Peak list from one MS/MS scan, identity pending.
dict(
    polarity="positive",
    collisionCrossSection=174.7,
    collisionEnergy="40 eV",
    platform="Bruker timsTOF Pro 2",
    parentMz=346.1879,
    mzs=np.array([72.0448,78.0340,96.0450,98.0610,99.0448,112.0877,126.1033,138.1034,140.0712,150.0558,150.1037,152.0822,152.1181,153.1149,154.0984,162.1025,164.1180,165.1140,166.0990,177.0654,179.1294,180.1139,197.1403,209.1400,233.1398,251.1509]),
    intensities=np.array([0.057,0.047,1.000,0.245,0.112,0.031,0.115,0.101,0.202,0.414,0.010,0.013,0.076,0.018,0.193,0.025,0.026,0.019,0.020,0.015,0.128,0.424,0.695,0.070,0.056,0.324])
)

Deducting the [M+H]+ adduct from the precursor gives 346.1879 - 1.0073 = 345.1806 Da.
A 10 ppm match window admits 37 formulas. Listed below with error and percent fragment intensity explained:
C17H23N5O3 +1.5 ppm, 100%
C15H28N3O4P -3.2 ppm, 100%
C11H24N9O2P +4.5 ppm, 100%
C17H28FNO3S +9.4 ppm, 100%
Tie-break: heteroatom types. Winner C17H23N5O3 (+1.5 ppm, RDBE 9); runner-up C15H28N3O4P needs more element kinds.
So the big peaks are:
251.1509 C12H19N4O2+, loss of C5H5NO
197.1403 C9H17N4O+, loss of C8H7NO2
180.1139 C9H14N3O+, loss of C8H10N2O2
150.0558 C8H8NO2+, loss of C9H16N4O
96.0450 C5H6NO+, loss of C12H18N4O2
Matched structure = 1-(3-oxo-3-{2-[3-(propan-2-yl)-1H-1,2,4-triazol-5-yl]morpholin-4-yl}propyl)-1,2-dihydropyridin-2-one, C17H23N5O3, c1cccc(=O)n1CCC(=O)N1CCOC(c2nc(C(C)C)n[nH]2)C1
Stereoisomers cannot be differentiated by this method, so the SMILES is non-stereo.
